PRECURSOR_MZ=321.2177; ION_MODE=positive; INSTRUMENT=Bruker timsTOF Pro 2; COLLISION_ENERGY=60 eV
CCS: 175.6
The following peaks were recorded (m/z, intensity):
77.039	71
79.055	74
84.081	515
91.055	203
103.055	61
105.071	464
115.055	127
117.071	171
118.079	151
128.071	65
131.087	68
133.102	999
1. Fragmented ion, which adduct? [M+H]+
2. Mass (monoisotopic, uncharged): 320.2100
3. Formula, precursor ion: C18H29N2O3+
4. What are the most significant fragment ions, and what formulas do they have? 133.102 C10H13+; 118.079 C9H10+; 117.071 C9H9+; 115.055 C9H7+; 105.071 C8H9+; 91.055 C7H7+; 84.081 C5H10N+; 79.055 C6H7+
5. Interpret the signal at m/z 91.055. C7H7+
6. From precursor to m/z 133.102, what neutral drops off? C8H16N2O3
7. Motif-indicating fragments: 91.055 = benzyl/tropylium; 84.081 = tetrahydropyridinium (piperidine type); 77.039 = phenyl
8. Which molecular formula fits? C18H28N2O3
9. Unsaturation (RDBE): 6
10. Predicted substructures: alcohol, urea, benzene ring, piperidine
11. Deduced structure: Cc1cc(C)c(CNC(=O)N2CCCC(OCCO)C2)c(C)c1
